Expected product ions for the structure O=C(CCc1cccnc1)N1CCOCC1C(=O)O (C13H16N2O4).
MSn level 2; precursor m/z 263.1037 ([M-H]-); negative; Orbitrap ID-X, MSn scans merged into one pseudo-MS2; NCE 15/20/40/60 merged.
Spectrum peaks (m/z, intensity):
| m/z | rel. int. | ion |
|---|---|---|
| 78.0349 | 4 | C5H4N- |
| 86.0247 | 3 | C3H4NO2- |
| 106.0663 | 35 | C7H8N- |
| 130.0509 | 15 | C5H8NO3- |
| 150.0559 | 100 | C8H8NO2- |
| 219.1146 | 4 | C12H15N2O2- |
| 263.1045 | 31 | C13H15N2O4- |
